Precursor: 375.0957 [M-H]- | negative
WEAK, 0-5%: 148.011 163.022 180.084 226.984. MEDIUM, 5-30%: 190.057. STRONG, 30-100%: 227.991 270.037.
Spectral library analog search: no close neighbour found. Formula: C17H20N4O2S2. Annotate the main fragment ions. 270.037 C10H12N3O2S2-, 227.991 C7H6N3O2S2-, 190.057 C10H10N2S-. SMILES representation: CCCn1c(SCCc2ccncc2)nc2cc(S(N)(=O)=O)ccc21. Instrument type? Bruker timsTOF Pro 2. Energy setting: 40 eV. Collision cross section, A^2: 195.5.
